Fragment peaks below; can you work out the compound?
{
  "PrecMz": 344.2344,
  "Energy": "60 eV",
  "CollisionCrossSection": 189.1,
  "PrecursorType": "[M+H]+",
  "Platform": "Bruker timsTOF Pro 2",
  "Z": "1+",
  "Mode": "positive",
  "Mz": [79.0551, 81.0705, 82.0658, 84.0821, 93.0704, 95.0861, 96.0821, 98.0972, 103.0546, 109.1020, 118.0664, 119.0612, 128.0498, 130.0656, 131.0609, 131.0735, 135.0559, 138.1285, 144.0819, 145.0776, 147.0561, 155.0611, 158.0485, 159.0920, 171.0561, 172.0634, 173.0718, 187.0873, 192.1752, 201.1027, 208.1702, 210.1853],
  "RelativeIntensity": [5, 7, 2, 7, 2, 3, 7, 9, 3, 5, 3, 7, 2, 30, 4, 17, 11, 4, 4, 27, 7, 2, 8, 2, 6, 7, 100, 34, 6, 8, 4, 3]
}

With [M+H]+ as the ion type, we get M = 344.2344 - 1.0073 = 343.2271.
For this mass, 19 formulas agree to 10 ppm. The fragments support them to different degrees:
C11H31FN7O2P +3.0 ppm, 39%
C20H29N3O2 +3.3 ppm, 96%
C15H30ClN7 +5.8 ppm, 72%
C13H26FN9O +7.8 ppm, 38%
C25H29N -8.4 ppm, 29%
Consensus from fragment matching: C20H29N3O2 (+3.3 ppm error, RDBE 8).
Subformula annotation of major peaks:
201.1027 C12H13N2O+, loss of C8H17NO
187.0873 C11H11N2O+, loss of C9H19NO
173.0718 C10H9N2O+, loss of C10H21NO
158.0485 C9H6N2O+, loss of C11H24NO
147.0561 C8H7N2O+, loss of C12H23NO
145.0776 C9H9N2+, loss of C11H21NO2
135.0559 C7H7N2O+, loss of C13H23NO
98.0972 C6H12N+, loss of C14H18N2O2
96.0821 C6H10N+, loss of C14H20N2O2
Annotation: O=c1[nH]c2ccccc2n1C1CCN(CC(O)CC2CCCC2)CC1, C20H29N3O2
